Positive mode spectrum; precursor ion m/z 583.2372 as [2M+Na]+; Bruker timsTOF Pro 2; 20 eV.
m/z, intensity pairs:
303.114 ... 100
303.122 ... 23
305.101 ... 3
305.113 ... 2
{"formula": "C14H20N2O2S"}
